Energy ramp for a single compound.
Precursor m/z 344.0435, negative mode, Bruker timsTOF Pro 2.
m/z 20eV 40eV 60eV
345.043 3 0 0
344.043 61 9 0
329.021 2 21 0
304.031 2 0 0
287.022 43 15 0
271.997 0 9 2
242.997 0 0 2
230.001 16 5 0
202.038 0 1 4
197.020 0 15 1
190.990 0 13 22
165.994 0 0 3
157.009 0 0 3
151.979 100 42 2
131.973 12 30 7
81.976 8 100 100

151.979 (C4HF3NS-) rules the low-energy spectrum, and 81.976 (C3NS-) rules the high-energy one.
Q: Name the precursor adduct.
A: [M-H]-
Q: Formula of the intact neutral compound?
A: C12H10F3N5O2S
Q: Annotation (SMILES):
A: Cn1c(=O)c2c(ncn2Cc2nc(C(F)(F)F)cs2)n(C)c1=O
